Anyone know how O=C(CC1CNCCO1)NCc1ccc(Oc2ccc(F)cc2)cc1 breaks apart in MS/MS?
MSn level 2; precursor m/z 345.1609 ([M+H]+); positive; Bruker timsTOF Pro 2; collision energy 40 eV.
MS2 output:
{"MZ": [152.0625, 153.0704, 173.0769, 201.0717], "RelativeIntensity": [2, 7, 9, 100], "ann": ["C12H8+", "C12H9+", "C12H10F+", "C13H10FO+"]}
CCS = 193.2
